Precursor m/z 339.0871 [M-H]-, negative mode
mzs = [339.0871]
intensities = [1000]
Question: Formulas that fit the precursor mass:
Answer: C19H16O6 (-0.9 ppm), C16H17FO7 (-4.3 ppm), C20H12N4O2 (-4.8 ppm); 47 CHNOPSFCl formulas within 5 ppm
Question: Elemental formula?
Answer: C19H16O6
Question: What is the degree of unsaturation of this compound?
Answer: 12
Question: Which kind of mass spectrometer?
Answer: Orbitrap ID-X
Question: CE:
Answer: NCE 20
